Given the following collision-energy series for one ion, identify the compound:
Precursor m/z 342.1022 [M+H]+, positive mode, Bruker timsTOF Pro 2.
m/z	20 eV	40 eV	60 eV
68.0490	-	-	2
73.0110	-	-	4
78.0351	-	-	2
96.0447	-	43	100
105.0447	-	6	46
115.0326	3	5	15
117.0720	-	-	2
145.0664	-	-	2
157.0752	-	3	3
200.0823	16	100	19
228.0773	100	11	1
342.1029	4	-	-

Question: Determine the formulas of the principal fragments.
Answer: 228.0773 C12H10N3O2+, 200.0823 C11H10N3O+, 115.0326 C4H7N2S+, 105.0447 C6H5N2+
Question: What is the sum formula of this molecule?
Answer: C16H15N5O2S
Question: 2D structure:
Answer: Cc1cnc(NC(=O)Cc2c(C)nc(-c3ccccn3)[nH]c2=O)s1
